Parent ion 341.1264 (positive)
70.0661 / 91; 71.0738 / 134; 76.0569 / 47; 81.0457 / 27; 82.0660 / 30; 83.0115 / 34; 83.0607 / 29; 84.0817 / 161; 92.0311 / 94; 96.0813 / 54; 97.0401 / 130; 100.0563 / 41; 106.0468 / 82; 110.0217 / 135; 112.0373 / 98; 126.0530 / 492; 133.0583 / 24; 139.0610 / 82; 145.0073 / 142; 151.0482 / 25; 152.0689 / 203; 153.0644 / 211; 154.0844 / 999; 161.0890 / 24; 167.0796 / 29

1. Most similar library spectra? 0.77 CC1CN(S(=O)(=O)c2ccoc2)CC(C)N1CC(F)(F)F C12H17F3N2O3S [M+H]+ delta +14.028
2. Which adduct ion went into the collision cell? [M+H]+
3. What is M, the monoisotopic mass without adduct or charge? 340.1181
4. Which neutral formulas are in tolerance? C12H19F3N4O2S (+3.1 ppm), C19H20ClF3 (-4.2 ppm), C11H21FN4O5S (-7.5 ppm); 71 CHNOPSFCl formulas within 10 ppm
5. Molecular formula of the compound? C12H19F3N4O2S
6. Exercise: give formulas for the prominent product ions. 154.0844 C6H11F3N+; 153.0644 C5H8F3N2+; 126.0530 C4H7F3N+
7. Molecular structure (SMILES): CC1CN(CC(F)(F)F)CCN(S(=O)(=O)c2ccnn2C)C1
8. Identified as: 6-methyl-1-[(1-methyl-1H-pyrazol-5-yl)sulfonyl]-4-(2,2,2-trifluoroethyl)-1,4-diazepane
9. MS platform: Bruker timsTOF Pro 2
10. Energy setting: 60 eV
11. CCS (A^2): 165.7
